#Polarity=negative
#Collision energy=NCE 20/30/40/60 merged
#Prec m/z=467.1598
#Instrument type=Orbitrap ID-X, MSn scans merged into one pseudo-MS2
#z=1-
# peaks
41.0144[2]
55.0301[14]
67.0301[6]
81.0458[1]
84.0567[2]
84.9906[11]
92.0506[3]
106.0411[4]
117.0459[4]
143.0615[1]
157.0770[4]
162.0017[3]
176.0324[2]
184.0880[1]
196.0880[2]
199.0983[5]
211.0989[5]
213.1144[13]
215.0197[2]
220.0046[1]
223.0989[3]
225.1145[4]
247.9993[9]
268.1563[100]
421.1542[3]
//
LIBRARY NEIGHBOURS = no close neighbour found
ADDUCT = [M+HCOO]-
CANDIDATE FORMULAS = C18H30O9S (+1.3 ppm), C22H23ClN6O (-1.4 ppm), C18H32FN2O2PS2 (-2.6 ppm); 94 CHNOPSFCl formulas within 5 ppm
FORMULA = C22H23ClN6O
FRAGMENTS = 268.1563 C15H18N5-; 213.1144 C12H13N4-; 199.0983 C11H11N4-; 67.0301 C3H3N2-; 55.0301 C2H3N2-
SMILES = Cc1cc(Nc2ccccc2)nc(N2CCN(C(=O)Nc3ccc(Cl)cc3)CC2)n1
NAME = N-(4-CHLOROPHENYL)-4-[4-METHYL-6-(PHENYLAMINO)PYRIMIDIN-2-YL]PIPERAZINE-1-CARBOXAMIDE
